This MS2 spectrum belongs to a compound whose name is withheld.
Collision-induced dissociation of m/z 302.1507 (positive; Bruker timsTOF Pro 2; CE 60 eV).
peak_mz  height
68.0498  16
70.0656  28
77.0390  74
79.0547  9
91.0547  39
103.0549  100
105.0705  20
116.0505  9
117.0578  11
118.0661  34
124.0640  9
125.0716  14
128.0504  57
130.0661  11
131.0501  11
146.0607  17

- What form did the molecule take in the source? [M+H]+
- Which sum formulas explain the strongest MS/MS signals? 146.0607 C9H8NO+, 128.0504 C9H6N+, 118.0661 C8H8N+, 105.0705 C8H9+, 103.0549 C8H7+, 91.0547 C7H7+, 77.0390 C6H5+, 70.0656 C4H8N+
- Formula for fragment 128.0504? C9H6N+
- Anything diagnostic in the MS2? 91.0547 = benzyl/tropylium; 77.0390 = phenyl; 70.0656 = pyrrolinium (proline/pyrrolidine immonium)
- Which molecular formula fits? C16H19N3O3
- Count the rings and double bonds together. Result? 9
- Annotated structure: C(CN1C(=O)C2CCCN2C1=O)c1cccc(C(=O)NC)c1
